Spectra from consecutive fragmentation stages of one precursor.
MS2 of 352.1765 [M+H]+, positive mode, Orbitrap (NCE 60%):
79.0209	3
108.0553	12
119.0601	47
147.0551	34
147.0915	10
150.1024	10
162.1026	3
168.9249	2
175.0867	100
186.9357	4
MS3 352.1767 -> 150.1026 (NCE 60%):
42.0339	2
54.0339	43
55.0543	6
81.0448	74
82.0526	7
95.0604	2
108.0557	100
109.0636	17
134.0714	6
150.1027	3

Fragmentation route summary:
C19H22N5O2+ -(C11H10N2O2)-> C8H12N3+
{"formula": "C19H21N5O2", "smiles": "CCn1c(=O)n(CC(=O)Nc2cnc(CC3CC3)nc2)c2ccccc21"}
